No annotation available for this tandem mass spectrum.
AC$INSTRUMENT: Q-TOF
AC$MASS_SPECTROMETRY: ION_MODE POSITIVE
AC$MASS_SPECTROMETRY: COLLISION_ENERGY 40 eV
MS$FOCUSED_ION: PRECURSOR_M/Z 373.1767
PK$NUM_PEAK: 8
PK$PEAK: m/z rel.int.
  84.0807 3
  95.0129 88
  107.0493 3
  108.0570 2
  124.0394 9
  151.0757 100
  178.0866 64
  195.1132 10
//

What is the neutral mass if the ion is [M+H]+? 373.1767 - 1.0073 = 372.1694 Da.
formula_candidates=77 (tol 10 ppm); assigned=C20H24N2O5; error=+2.4 ppm; rdbe=10
Going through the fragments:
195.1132 C10H15N2O2+, loss of C10H10O3
178.0866 C10H12NO2+, loss of C10H13NO3
151.0757 C9H11O2+, loss of C11H14N2O3
124.0394 C6H6NO2+, loss of C14H19NO3
107.0493 C7H7O+, loss of C13H18N2O4; hydroxybenzyl
95.0129 C5H3O2+, loss of C15H22N2O3
Bond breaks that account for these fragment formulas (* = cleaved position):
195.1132 *NC1CCN(C(=O)c2ccoc2)CC1
178.0866 *C1CCN(C(=O)c2ccoc2)CC1
151.0757 *Cc1ccc(OC)c(OC)c1
95.0129 *C(=O)c1ccoc1
In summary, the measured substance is COc1ccc(CC(=O)NC2CCN(C(=O)c3ccoc3)CC2)cc1OC, of composition C20H24N2O5.
